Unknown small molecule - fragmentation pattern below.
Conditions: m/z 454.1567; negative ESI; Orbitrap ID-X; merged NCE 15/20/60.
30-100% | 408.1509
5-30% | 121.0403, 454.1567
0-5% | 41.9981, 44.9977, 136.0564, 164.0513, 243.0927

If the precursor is [M+HCOO]-, then M = 454.1567 - 44.9982 = 409.1585 Da.
A 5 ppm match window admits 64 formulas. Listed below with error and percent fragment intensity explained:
C26H20FN3O -1.3 ppm, 100%
C13H25ClFN9OS +2.4 ppm, 100%
C19H17F2N9 +2.4 ppm, 100%
C15H25F2N5O4S -2.5 ppm, 100%
C23H21F2N3O2 -4.1 ppm, 100%
Coverage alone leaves C23H21F2N3O2 and C19H17F2N9 tied. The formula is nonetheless C23H21F2N3O2 (-4.1 ppm, RDBE 14).
Given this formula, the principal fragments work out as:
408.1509 C23H20F2N3O2-, loss of formic acid from the adduct (CH2O2)
121.0403 C6H5N2O-, loss of C18H17F2NO3
These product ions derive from Cc1cc(CNC(=O)c2cncc(C(=O)NCc3ccc(F)c(C)c3)c2)ccc1F, molecular formula C23H21F2N3O2.
